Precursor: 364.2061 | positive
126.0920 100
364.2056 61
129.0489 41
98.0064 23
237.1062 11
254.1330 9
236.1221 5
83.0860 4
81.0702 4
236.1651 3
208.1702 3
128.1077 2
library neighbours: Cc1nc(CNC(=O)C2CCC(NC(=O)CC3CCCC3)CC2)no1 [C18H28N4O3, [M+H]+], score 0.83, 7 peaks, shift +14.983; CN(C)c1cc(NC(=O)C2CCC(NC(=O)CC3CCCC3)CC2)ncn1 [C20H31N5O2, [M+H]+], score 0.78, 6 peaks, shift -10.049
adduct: [M+H]+
formula: C19H29N3O2S
fragments: 254.1330 C12H20N3OS+; 237.1062 C12H17N2OS+; 129.0489 C5H9N2S+; 126.0920 C7H12NO+; 98.0064 C4H4NS+
smiles: CN(Cc1cscn1)C(=O)C1CCC(NC(=O)CC2CCCC2)CC1
instrument: Bruker timsTOF Pro 2
collision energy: 20/40/60 eV combined
ccs: 189.1
